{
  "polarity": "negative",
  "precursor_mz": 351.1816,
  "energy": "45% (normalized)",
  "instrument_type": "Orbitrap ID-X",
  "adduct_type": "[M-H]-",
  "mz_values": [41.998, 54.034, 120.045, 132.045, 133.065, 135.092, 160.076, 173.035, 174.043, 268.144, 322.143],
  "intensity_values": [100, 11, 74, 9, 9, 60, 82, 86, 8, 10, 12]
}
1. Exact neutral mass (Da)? 352.1899
2. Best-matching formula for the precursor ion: C20H23N4O2-
3. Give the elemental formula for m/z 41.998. CNO-
4. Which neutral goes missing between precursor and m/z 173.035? C11H18N2
5. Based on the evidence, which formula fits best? C20H24N4O2
6. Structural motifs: amide, benzene ring, pyrazole
7. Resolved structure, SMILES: Cn1nc2c(c1CNC(=O)c1cccc(C(=O)NC3CC3)c1)CCCC2
